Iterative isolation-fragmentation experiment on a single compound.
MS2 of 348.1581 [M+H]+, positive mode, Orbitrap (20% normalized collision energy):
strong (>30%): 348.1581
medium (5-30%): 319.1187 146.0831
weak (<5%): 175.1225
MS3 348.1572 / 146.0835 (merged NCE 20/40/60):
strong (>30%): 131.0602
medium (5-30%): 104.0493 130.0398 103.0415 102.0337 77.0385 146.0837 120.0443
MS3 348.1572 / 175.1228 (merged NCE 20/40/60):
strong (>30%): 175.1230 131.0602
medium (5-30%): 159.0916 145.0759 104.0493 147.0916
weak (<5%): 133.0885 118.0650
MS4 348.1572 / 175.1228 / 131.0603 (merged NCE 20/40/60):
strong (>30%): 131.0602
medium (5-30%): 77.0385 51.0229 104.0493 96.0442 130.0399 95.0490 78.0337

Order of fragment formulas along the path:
C17H23ClN5O+, minus C8H13ClN3O gives C9H10N2+
C17H23ClN5O+, minus C6H8ClN3O gives C11H15N2+, minus C3H8 gives C8H7N2+
1. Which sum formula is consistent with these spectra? C17H22ClN5O
2. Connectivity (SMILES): CCN(CC)c1ccc(C=NNC(=O)c2c(Cl)c(C)nn2C)cc1
